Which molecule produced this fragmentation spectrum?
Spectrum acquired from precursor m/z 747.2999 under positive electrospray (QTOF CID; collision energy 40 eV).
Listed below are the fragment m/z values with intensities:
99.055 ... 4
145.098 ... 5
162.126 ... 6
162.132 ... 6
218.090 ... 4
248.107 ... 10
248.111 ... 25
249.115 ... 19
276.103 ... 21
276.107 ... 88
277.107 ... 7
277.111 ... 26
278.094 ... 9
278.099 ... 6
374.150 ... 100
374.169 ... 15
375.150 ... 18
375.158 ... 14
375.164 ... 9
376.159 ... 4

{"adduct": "[2M+H]+", "formula": "C19H23N3O3S", "smiles": "Cc1cc(NC(=O)CSCC(=O)N2CCCC2c2ccccc2C)no1"}
